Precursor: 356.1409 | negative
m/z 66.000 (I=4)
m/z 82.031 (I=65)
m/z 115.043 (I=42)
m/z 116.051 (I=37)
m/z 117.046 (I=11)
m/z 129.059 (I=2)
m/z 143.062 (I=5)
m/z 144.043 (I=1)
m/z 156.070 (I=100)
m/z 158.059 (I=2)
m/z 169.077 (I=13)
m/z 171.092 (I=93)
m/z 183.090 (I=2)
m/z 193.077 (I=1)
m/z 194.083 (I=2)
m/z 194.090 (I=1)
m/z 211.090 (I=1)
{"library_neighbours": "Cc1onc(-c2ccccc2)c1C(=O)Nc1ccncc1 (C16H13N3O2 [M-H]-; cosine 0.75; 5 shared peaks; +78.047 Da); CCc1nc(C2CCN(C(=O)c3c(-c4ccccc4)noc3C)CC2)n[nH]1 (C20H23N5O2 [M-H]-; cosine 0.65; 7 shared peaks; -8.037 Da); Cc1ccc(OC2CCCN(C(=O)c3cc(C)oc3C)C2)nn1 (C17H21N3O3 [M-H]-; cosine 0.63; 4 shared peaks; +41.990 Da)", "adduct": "[M-H]-", "candidate_formulas": "C22H19N3O2 (+1.3 ppm), C11H22ClF2N7O2 (-2.7 ppm), C12H25F2N5OS2 (+3.7 ppm), C19H23N3O2S (-8.2 ppm), C14H26F2NO5P (-9.8 ppm); 68 CHNOPSFCl formulas within 10 ppm", "formula": "C22H19N3O2", "fragments": "171.092 C11H11N2-; 156.070 C10H8N2-; 116.051 C8H6N-; 115.043 C8H5N-; 82.031 C4H4NO-", "smiles": "CCc1cc(NC(=O)c2c(-c3ccccc3)noc2C)c2ccccc2n1", "instrument": "Bruker timsTOF Pro 2", "collision_energy": "60 eV", "ccs": "190.4"}
